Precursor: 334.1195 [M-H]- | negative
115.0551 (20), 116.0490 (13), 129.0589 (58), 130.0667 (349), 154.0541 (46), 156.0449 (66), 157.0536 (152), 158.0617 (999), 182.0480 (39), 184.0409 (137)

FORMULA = C19H17N3O3
PRECURSOR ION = C19H16N3O3-
SMILES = NC(=O)C(NC(=O)Cc1cc2ccccc2[nH]c1=O)c1ccccc1
INSTRUMENT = Bruker timsTOF Pro 2
COLLISION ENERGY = 60 eV
CCS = 181.2
